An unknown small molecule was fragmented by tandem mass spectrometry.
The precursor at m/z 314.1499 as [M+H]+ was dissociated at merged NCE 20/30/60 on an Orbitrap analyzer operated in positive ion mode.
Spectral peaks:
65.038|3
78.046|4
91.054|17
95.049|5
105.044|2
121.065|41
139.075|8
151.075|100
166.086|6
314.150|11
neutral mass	313.1426
precursor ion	C17H20N3O3+
fragments	166.086 C9H12NO2+; 151.075 C9H11O2+; 139.075 C8H11O2+; 121.065 C8H9O+; 91.054 C7H7+
diagnostic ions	121.065 = methoxybenzyl; 91.054 = benzyl/tropylium
formula	C17H19N3O3
rdbe	10
groups	amide, methoxy, benzene ring, pyrimidine
smiles	O(C)c1ccc(CNC(=O)c2cc(C3CC3)ncn2)c(OC)c1
name	6-Cyclopropyl-N-[(2,4-dimethoxyphenyl)methyl]pyrimidine-4-carboxamide
